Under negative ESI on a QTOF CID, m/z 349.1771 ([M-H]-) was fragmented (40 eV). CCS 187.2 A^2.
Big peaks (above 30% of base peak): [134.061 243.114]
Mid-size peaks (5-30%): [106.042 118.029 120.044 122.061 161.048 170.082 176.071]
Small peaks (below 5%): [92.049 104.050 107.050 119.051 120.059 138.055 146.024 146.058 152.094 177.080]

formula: C18H26N2O5
smiles: COCC1(C(=O)O)CCCN1CC(=O)N(C)Cc1ccc(OC)cc1
